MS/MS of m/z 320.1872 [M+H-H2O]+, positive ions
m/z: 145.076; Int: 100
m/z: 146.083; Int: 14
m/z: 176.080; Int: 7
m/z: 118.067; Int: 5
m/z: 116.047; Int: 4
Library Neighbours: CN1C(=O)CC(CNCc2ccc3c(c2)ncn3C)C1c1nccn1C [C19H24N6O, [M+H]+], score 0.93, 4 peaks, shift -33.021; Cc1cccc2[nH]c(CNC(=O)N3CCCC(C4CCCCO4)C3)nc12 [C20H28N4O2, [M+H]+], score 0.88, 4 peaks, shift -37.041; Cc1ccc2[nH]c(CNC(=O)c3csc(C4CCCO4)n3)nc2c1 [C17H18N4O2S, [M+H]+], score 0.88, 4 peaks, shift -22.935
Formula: C19H23N5O
Precursor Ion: C19H22N5+
Fragments: 145.076 C9H9N2+; 118.067 C8H8N+; 116.047 C8H6N+
Rdbe: 11
Smiles: CC(NC(=O)c1cccn1C1CCNCC1)c1nc2ccccc2[nH]1
Instrument: Bruker timsTOF Pro 2
Collision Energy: 40 eV
Ccs: 179.6
